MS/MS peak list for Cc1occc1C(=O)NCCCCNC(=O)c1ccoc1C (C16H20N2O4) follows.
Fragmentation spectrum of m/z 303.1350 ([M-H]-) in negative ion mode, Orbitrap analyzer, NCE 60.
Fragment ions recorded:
peak(41.998, 98)
peak(81.034, 100)
peak(82.030, 5)
peak(124.040, 54)
